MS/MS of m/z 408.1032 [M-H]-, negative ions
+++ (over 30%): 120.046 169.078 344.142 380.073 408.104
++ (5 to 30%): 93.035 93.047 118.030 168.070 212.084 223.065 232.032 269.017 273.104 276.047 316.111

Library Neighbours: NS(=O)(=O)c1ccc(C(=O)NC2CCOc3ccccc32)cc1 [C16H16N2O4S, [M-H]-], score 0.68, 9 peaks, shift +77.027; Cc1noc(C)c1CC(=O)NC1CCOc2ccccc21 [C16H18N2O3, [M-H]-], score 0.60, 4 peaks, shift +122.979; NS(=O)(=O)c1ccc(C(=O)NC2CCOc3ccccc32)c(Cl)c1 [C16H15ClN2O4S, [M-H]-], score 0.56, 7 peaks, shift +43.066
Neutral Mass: 409.1096
Formula: C21H19N3O4S
Fragments: 380.073 C19H14N3O4S-, 223.065 C14H9NO2-, 120.046 C7H6NO-, 118.030 C7H4NO-, 93.047 C5H5N2-, 93.035 C6H5O-
Neutral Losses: C2H4 (ethylene) to 380.073
Smiles: O=C(NC1CCOc2ccccc21)c1ccc(S(=O)(=O)Nc2ccncc2)cc1
Instrument: Bruker timsTOF Pro 2
Collision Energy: 40 eV
Ccs: 206.4
